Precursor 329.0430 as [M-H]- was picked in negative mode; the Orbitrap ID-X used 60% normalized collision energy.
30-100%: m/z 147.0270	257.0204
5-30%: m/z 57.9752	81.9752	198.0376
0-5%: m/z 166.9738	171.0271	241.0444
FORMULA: C16H14N2O2S2
SMILES: Cc1ccc(-c2csc3ncnc(SCCC(=O)O)c23)cc1
NAME: TTP 22
